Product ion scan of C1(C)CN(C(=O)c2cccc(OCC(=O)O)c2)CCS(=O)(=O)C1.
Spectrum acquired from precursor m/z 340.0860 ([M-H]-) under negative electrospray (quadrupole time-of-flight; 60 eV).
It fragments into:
63.963; I=30.8 / 64.971; I=7.5 / 90.987; I=100.0 / 92.027; I=8.7 / 93.035; I=24.2 / 135.045; I=3.0 / 136.039; I=4.6 / 146.025; I=7.8 / 148.040; I=23.7 / 160.039; I=9.8 / 160.076; I=2.4 / 162.056; I=8.6 / 190.086; I=16.1 / 192.103; I=34.6 / 216.105; I=3.0 / 256.064; I=4.6
CCS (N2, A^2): 172.7
